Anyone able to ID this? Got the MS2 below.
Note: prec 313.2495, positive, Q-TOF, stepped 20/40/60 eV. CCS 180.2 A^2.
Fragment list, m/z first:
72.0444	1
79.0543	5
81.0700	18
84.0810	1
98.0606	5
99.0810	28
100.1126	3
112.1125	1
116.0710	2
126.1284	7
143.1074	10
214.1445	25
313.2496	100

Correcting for [M+H]+, the parent compound comes out at 313.2495 - 1.0073 = 312.2422 Da.
Even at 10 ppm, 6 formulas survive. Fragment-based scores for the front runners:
C17H32N2O3 +3.0 ppm, 100%
C15H29FN6 -5.0 ppm, 33%
C10H29FN8O2 +7.9 ppm, 3%
C22H32O -9.9 ppm, 48%
Peak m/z 214.1445 is consistent with C11H20NO3+, a subformula of C17H32N2O3 but not of C22H32O.
Top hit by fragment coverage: C17H32N2O3 [+3.0 ppm, RDBE 3]
Sub-formulas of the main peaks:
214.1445 C11H20NO3+, loss of C6H13N
143.1074 C8H15O2+, loss of C9H18N2O
126.1284 C8H16N+, loss of C9H17NO3
99.0810 C6H11O+, loss of C11H22N2O2
81.0700 C6H9+, loss of C11H24N2O3
Final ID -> CC1CCN(CCNC(=O)C(C)OCC2CCCCO2)CC1 | C17H32N2O3
